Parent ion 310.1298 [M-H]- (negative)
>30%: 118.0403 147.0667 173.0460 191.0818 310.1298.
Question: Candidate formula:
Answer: C16H17N5O2
Question: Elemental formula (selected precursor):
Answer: C16H16N5O2-
Question: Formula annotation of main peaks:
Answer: 191.0818 C10H11N2O2-, 173.0460 C8H5N4O-, 118.0403 C6H4N3-
Question: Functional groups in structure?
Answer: methoxy; urea; benzene ring; pyridine
Question: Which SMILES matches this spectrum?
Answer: COc1ccc(CNC(=O)NCc2nnc3ccccn23)cc1
Question: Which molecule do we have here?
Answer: 1-(4-methoxybenzyl)-3-([1,2,4]triazolo[4,3-a]pyridin-3-ylmethyl)urea
Question: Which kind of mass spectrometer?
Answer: Orbitrap ID-X
Question: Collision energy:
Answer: NCE 20
